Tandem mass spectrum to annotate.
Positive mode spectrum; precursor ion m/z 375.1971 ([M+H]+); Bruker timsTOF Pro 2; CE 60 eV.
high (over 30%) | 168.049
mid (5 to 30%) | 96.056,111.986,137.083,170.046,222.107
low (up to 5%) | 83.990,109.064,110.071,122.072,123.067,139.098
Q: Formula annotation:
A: C18H26N6OS
Q: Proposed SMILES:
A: CN(Cc1nccc(N)n1)C1CCN(C(=O)c2csc(C(C)(C)C)n2)C1
